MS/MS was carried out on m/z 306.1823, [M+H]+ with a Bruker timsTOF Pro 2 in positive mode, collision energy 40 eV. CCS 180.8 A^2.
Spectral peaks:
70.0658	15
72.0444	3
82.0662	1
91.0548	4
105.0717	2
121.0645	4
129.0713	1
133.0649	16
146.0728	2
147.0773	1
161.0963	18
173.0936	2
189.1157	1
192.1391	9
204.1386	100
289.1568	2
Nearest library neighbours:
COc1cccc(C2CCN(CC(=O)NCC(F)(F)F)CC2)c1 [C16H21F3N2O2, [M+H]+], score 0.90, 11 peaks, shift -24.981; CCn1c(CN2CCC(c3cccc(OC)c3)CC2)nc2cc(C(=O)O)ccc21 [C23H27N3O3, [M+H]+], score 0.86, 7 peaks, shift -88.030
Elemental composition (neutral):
C16H23N3O3
Which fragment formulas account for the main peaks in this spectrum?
204.1386 C13H18NO+, 192.1391 C12H18NO+, 161.0963 C11H13O+, 133.0649 C9H9O+, 121.0645 C8H9O+, 91.0548 C7H7+, 70.0658 C4H8N+
Putative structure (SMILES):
COc1cccc(C2CCN(CCC(=O)NC(N)=O)CC2)c1
